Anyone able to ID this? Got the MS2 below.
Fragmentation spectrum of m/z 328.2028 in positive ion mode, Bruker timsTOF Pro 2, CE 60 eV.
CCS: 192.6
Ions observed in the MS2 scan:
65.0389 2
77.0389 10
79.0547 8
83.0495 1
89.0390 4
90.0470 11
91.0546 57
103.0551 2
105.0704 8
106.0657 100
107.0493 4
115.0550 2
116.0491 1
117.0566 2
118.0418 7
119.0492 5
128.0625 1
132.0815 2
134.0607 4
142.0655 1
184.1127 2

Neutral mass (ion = [M+H]+): 328.2028 - 1.0073 = 327.1955 Da.
Against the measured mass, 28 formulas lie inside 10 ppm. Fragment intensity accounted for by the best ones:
C16H26FN3O3 -0.9 ppm, 96%
C17H30NO3P -2.5 ppm, 94%
C19H25N3O2 +2.6 ppm, 96%
C12H22FN9O +7.3 ppm, 98%
C16H29N3O2S -7.7 ppm, 94%
Result: C19H25N3O2 (+2.6 ppm, RDBE 9). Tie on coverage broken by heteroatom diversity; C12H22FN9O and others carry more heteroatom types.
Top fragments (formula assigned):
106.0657 C7H8N+, loss of C12H18N2O2
91.0546 C7H7+, loss of C12H19N3O2; benzyl/tropylium
90.0470 C7H6+, loss of C12H20N3O2
79.0547 C6H7+, loss of C13H19N3O2
77.0389 C6H5+, loss of C13H21N3O2; phenyl
Substructures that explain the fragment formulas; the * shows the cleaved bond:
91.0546 *Cc1ccc(*)cc1
90.0470 *Cc1ccc(*)cc1
79.0547 *c1ccc(*)cc1
77.0389 *c1ccc(*)cc1
Formula C19H25N3O2 - structure Cc1cc(C)n(Cc2ccc(C(=O)NC3COCC3(C)C)cc2)n1.
